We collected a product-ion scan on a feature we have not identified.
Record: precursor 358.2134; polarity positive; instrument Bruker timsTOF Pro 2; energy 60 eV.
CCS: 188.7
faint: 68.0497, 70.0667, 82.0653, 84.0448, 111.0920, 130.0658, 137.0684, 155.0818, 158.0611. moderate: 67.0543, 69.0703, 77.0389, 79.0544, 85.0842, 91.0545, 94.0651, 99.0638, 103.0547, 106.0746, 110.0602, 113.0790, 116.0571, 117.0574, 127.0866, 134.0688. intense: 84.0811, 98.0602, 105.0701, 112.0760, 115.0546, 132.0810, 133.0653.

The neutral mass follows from [M+H]+ as 358.2134 - 1.0073 = 357.2061 Da.
41 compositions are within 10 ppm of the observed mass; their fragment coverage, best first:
C20H27N3O3 +2.5 ppm, 96%
C13H24FN9O2 +6.8 ppm, 96%
C14H28N7O2P +5.4 ppm, 95%
Coverage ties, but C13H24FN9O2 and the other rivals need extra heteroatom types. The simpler C20H27N3O3 is right (+2.5 ppm; RDBE 9).
Main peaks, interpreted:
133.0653 C9H9O+, loss of C11H19N3O2
132.0810 C9H10N+, loss of C11H18N2O3
115.0546 C9H7+, loss of C11H21N3O3
112.0760 C6H10NO+, loss of C14H18N2O2
110.0602 C6H8NO+, loss of C14H20N2O2
105.0701 C8H9+, loss of C12H19N3O3
98.0602 C5H8NO+, loss of C15H20N2O2
94.0651 C6H8N+, loss of C14H20N2O3
84.0811 C5H10N+, loss of C15H18N2O3; tetrahydropyridinium (piperidine type)
This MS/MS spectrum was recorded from O=C(NC1c2ccccc2CC1O)C1CCN(C(=O)N2CCCC2)CC1, which has the formula C20H27N3O3.
